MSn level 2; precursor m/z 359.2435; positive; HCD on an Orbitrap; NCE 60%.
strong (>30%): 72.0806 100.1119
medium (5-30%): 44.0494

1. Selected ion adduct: [M+H]+
2. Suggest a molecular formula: C20H30N4O2
3. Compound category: Cinnamic acids and derivatives
4. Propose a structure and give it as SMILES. C(CCC)c1nc2cc(C=CC(=O)NO)ccc2n1CCN(CC)CC
5. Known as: Pracinostat
